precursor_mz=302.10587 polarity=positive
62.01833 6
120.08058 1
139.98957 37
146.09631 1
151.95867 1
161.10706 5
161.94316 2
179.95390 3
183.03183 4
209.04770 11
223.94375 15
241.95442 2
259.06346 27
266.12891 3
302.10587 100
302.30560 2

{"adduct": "[M+H]+", "candidate_formulas": "C8H18Cl2FN7 (+0.4 ppm), C16H16ClN3O (+1.3 ppm), C15H16N3O2P (+1.9 ppm), C14H21ClNO2P (-4.2 ppm); 17 CHNOPSFCl formulas within 5 ppm", "formula": "C16H16ClN3O", "precursor_ion": "C16H17ClN3O+", "fragments": "259.06346 C14H12ClN2O+; 209.04770 C10H10ClN2O+; 183.03183 C8H8ClN2O+; 161.10706 C10H13N2+; 139.98957 C6H3ClNO+", "rdbe": "10", "groups": "amide; aniline nitrogen; benzene ring; pyridine; piperazine; aryl chloride", "smiles": "O=C(c1cccnc1Cl)N1CCN(c2ccccc2)CC1", "name": "1-(2-CHLORONICOTINOYL)-4-PHENYLPIPERAZINE", "instrument": "Orbitrap ID-X", "collision_energy": "20% (normalized)"}
